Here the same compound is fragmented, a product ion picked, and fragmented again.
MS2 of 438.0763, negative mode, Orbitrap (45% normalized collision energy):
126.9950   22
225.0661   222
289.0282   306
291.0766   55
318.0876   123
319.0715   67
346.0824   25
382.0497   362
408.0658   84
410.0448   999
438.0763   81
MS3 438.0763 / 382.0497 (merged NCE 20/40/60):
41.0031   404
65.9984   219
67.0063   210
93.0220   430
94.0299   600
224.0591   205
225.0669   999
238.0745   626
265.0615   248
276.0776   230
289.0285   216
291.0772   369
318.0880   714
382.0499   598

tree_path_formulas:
C21H16N3O6S-, minus C3H4O gives C18H12N3O5S-
1. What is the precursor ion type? [M-H]-
2. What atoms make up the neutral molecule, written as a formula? C21H17N3O6S
3. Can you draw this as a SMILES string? CN1C(=O)c2cc(S(=O)(=O)Nc3ccc4c(c3)OCCO4)ccc2Oc2cccnc21
